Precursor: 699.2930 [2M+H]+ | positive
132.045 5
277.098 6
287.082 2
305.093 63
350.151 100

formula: C20H19N3O3
fragments: 350.151 C20H20N3O3+, 305.093 C18H13N2O3+, 277.098 C17H13N2O2+, 132.045 C8H6NO+
smiles: CN(C)C(=O)c1cccc(NC(=O)Cn2ccc(=O)c3ccccc32)c1
instrument: Bruker timsTOF Pro 2
collision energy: 60 eV
ccs: 247.2
